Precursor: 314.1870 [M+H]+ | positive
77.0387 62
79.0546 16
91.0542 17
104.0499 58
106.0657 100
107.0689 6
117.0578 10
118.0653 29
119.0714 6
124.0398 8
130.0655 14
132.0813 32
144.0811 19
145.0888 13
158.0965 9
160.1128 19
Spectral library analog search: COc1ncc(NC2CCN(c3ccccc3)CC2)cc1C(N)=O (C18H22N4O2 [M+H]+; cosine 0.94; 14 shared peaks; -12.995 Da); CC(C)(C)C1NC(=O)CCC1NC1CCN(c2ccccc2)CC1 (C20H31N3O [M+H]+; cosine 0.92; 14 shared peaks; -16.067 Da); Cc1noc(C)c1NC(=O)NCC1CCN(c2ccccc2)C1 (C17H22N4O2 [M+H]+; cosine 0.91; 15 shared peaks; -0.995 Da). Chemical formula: C18H23N3O2. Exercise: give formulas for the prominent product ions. 160.1128 C11H14N+; 144.0811 C10H10N+; 132.0813 C9H10N+; 118.0653 C8H8N+; 106.0657 C7H8N+; 104.0499 C7H6N+; 91.0542 C7H7+; 77.0387 C6H5+. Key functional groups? amide, aniline nitrogen, benzene ring, piperidine. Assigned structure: Cc1nc(C(=O)N(C)C2CCN(c3ccccc3)CC2)c(C)o1. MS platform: Bruker timsTOF Pro 2. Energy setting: 60 eV. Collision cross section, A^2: 174.9.
